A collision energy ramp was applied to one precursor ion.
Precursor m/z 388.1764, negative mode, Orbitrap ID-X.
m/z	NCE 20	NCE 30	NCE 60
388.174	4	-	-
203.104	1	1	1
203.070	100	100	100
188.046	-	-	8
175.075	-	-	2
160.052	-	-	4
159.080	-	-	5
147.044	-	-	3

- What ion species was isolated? [M-H]-
- Empirical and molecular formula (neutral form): C21H27NO6
- Putative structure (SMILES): CCc1cc(=O)oc2c(C)c(OC(C)C(=O)NC(CC(C)C)C(=O)O)ccc12
- Title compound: EiM07-16861
